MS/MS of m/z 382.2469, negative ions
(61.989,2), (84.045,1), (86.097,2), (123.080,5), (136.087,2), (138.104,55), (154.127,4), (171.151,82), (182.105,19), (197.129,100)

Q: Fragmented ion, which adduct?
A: [M+HCOO]-
Q: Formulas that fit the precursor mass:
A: C16H36ClN3O2 (-2.7 ppm), C17H31N5O2 (+2.7 ppm), C16H35NO6 (+6.7 ppm), C12H29F2N9 (-8.0 ppm); 10 CHNOPSFCl formulas within 10 ppm
Q: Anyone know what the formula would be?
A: C17H31N5O2
Q: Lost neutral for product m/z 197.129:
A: C8H15N3O2
Q: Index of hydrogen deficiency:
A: 5
Q: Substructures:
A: amide; urea; pyrazole
Q: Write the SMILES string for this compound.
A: CCCc1cc(NC(=O)NC(C)(C)C(=O)NCC(C)(C)C)n(C)n1
Q: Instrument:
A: Bruker timsTOF Pro 2
Q: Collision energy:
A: 40 eV
Q: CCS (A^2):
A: 197.1
